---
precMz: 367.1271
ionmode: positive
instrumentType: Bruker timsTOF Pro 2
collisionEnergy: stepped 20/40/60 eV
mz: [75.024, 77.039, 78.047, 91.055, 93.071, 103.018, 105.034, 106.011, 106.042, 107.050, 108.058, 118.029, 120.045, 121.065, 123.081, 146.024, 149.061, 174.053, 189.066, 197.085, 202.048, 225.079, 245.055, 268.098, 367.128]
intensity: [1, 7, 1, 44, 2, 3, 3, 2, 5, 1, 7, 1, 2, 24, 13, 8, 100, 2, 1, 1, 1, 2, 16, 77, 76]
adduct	[M+H]+
fragments	268.098 C16H14NO3+; 245.055 C10H8F3N2O2+; 103.018 C7H3O+
formula	C18H17F3N2O3
smiles	COc1cc(C(=O)Nc2cccc(C(=O)NCC(F)(F)F)c2)ccc1C
